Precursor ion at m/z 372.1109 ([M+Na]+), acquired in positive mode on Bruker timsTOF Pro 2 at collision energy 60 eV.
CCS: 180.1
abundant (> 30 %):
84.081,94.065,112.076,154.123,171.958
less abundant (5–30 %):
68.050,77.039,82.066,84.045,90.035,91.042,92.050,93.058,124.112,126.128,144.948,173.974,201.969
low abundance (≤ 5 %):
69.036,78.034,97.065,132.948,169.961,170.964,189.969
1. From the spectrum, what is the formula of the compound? C15H19N5O3S
2. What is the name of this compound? 5-({1-[(2-methyl-2,3-dihydro-1-benzofuran-5-yl)sulfonyl]pyrrolidin-3-yl}methyl)-1H-1,2,3,4-tetrazole
3. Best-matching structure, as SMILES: CC1Cc2cc(S(=O)(=O)N3CCC(Cc4nnn[nH]4)C3)ccc2O1
